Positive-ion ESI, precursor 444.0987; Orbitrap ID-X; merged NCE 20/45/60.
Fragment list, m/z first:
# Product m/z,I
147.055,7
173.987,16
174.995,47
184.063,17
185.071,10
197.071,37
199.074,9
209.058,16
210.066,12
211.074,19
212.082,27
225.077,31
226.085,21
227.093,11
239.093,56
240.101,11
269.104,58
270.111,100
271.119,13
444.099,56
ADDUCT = [M+H]+
FORMULA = C21H19Cl2N5O2
FRAGMENTS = 269.104 C14H13N4O2+; 239.093 C13H11N4O+; 225.077 C12H9N4O+
SMILES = CC(Oc1ccc2[nH]nc(C=Cc3cnn(CCO)c3)c2c1)c1c(Cl)cncc1Cl
